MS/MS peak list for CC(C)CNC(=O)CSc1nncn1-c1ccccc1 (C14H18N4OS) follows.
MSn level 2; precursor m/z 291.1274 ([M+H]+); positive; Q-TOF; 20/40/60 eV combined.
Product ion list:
136.022 / 6
146.070 / 3 C8H8N3+
176.029 / 4 C8H6N3S+
177.036 / 2
190.044 / 17 C9H8N3S+
217.055 / 3 C10H9N4S+
218.040 / 100 C10H8N3OS+
291.128 / 11 C14H19N4OS+
